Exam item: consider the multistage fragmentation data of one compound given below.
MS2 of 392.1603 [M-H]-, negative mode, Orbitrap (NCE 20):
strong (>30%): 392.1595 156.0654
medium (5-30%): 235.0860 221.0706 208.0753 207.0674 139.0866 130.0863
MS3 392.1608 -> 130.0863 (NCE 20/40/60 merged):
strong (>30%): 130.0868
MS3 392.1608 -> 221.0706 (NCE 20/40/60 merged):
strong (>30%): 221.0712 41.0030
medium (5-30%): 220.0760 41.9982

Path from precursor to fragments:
C22H22N3O4- -(C16H10N2O2)-> C6H12NO2-
C22H22N3O4- -(C8H13NO3)-> C14H9N2O-
Question: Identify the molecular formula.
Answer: C22H23N3O4
Question: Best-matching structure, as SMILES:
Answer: c1(=O)ccc(-c2cccc3ccccc23)nn1CC(=O)NC(CC(C)C)C(=O)O
